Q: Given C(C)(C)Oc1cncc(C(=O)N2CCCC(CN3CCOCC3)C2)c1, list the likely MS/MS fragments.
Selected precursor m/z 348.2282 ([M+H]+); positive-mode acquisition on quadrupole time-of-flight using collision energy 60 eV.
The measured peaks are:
# high (above 30% of base peak)
94.0294 / 122.0244
# mid (5-30%)
100.0764 / 164.0711
# low (below 5%)
76.0189 / 136.0768
